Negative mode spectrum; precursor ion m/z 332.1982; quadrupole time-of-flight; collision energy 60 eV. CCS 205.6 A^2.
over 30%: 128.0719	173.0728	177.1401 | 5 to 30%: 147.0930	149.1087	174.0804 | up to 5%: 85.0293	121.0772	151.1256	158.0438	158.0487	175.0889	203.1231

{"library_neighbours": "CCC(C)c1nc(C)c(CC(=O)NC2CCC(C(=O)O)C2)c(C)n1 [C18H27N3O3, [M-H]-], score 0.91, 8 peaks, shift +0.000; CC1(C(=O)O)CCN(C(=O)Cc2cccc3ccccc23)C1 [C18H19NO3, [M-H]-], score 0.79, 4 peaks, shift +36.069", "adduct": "[M-H]-", "formula": "C18H27N3O3", "smiles": "CCC(C)c1nc(C)c(CC(=O)N2CCC(C)(C(=O)O)C2)c(C)n1"}
